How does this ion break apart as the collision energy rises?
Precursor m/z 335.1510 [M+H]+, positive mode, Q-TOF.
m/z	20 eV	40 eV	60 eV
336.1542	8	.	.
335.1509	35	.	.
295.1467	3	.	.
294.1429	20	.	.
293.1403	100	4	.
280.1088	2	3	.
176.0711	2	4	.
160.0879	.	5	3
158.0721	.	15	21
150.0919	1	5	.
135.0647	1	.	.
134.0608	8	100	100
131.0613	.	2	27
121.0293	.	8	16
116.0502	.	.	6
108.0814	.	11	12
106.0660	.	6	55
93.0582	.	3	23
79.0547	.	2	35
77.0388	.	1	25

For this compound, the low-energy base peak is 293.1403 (C17H17N4O+) and the high-energy base peak is 134.0608 (C8H8NO+).
{"fragments": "293.1403 C17H17N4O+, 158.0721 C9H8N3+, 134.0608 C8H8NO+, 131.0613 C8H7N2+, 108.0814 C7H10N+, 106.0660 C7H8N+, 93.0582 C6H7N+, 79.0547 C6H7+", "formula": "C19H18N4O2", "smiles": "CC(=O)N(C)c1ccc(C(=O)Nc2ccc(-c3cc[nH]n3)cc2)cc1", "name": "4-(N-methylacetamido)-N-[4-(1H-pyrazol-3-yl)phenyl]benzamide"}
